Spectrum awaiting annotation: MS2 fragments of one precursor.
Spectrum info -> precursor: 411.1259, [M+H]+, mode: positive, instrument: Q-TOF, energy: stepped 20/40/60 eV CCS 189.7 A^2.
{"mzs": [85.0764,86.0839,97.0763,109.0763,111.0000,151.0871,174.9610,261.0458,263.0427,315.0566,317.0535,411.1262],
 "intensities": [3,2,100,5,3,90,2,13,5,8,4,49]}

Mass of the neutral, [M+H]+ basis: 411.1259 - 1.0073 = 410.1186 Da
formula_candidates=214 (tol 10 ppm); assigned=C18H23ClN4O3S; error=+1.7 ppm; rdbe=9
MS2 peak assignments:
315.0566 C13H16ClN2O3S+, loss of C5H8N2
261.0458 C10H14ClN2O2S+, loss of C8H10N2O
151.0871 C8H11N2O+, loss of C10H13ClN2O2S
111.0000 C6H4Cl+, loss of C12H20N4O3S
109.0763 C6H9N2+, loss of C12H15ClN2O3S
97.0763 C5H9N2+, loss of C13H15ClN2O3S
85.0764 C4H9N2+, loss of C14H15ClN2O3S
Bond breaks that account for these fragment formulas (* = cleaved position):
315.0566 *CCC(=O)N1CCN(S(=O)(=O)c2ccc(Cl)cc2)CC1
261.0458 *N1CCN(S(=O)(=O)c2ccc(Cl)cc2)CC1
151.0871 *C(=O)CCn1nc(C)cc1C
111.0000 *c1ccc(Cl)cc1
Taken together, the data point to Cc1cc(C)n(CCC(=O)N2CCN(S(=O)(=O)c3ccc(Cl)cc3)CC2)n1 (C18H23ClN4O3S).
